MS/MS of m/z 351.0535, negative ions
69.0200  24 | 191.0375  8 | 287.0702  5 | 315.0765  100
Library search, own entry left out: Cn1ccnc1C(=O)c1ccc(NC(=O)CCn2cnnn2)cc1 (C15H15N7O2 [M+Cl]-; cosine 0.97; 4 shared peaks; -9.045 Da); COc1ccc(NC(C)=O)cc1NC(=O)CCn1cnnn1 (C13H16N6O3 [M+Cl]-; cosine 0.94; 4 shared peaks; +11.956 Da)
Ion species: [M+Cl]-
What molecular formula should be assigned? C14H13ClN6O
Structure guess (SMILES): O=C(CCn1cnnn1)Nc1cc(-n2cccc2)ccc1Cl
Instrument: Orbitrap ID-X
Which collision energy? NCE 20
